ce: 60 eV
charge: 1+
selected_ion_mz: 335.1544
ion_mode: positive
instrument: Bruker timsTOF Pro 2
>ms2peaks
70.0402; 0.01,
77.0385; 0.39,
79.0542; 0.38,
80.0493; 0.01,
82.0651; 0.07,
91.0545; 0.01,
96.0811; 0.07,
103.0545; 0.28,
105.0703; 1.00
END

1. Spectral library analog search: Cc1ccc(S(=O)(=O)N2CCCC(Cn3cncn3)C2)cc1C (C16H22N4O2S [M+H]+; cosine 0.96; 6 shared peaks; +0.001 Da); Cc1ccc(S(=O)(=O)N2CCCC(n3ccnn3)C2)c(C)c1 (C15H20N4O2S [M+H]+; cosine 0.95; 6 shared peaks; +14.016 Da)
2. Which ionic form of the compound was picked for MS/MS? [M+H]+
3. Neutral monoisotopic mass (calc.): 334.1463
4. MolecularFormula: C16H22N4O2S
5. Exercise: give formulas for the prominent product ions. 105.0703 C8H9+, 79.0542 C6H7+, 77.0385 C6H5+
6. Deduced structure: Cc1ccc(S(=O)(=O)N2CCCC(Cn3cncn3)C2)c(C)c1
